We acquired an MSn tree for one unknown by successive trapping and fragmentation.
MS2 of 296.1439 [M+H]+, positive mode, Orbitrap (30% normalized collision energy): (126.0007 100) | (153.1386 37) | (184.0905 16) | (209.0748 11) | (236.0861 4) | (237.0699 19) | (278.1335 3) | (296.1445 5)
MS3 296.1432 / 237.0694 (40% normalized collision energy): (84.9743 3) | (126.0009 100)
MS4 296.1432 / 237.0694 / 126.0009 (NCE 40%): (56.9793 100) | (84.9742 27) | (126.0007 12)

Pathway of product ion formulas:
C14H22N3O2S+, minus C3H9N gives C11H13N2O2S+, minus C6H9NO gives C5H4NOS+
Question: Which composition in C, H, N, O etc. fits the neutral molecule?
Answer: C14H21N3O2S
Question: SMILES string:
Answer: CCCNC(=O)C1CCCN(C(=O)c2csnc2C)C1
